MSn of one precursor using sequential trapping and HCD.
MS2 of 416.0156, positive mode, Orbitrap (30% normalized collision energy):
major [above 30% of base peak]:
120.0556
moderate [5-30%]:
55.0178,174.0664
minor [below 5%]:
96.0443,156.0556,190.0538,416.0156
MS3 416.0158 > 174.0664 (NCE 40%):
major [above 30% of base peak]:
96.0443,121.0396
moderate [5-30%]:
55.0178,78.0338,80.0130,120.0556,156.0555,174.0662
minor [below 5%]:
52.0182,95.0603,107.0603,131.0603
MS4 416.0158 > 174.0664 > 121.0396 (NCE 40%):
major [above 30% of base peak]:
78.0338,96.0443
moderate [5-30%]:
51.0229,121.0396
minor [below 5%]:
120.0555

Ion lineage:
C17H12BrFN5O2+ -(C8H4BrFN2O)-> C9H8N3O+ -(C3H3N)-> C6H5N2O+
Adduct	[M+H]+
Formula	C17H11BrFN5O2
Smiles	Fc1ccc(Br)cc1-c1noc(CCc2nc(-c3ccccn3)no2)n1
